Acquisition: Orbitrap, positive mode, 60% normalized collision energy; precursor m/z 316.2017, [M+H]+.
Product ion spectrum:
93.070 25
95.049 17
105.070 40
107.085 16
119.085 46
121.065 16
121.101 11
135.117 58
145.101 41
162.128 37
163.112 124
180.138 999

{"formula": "C18H25N3O2", "smiles": "N#CC1CC2CC2N1C(=O)C(N)C12CC3CC(CC(O)(C3)C1)C2", "name": "Saxagliptin"}
